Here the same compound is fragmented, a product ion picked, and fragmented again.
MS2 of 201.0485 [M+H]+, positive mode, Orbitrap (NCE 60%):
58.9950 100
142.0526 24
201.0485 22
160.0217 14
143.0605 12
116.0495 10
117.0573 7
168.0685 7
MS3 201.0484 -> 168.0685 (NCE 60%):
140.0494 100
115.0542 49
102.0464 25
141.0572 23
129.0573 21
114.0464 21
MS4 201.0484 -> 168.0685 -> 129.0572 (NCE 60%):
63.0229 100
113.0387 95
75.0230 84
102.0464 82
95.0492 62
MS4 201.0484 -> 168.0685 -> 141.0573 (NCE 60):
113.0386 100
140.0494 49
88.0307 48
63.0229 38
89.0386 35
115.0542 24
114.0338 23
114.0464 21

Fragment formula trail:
C11H9N2S+ -(HS)-> C11H8N2+ -(C2HN)-> C9H7N+
C11H9N2S+ -(HS)-> C11H8N2+ -(CHN)-> C10H7N+
Chemical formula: C11H8N2S
What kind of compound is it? Indoles and derivatives / Indoles
Report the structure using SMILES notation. c1ccc2c(-c3nccs3)c[nH]c2c1
Compound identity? Camalexin
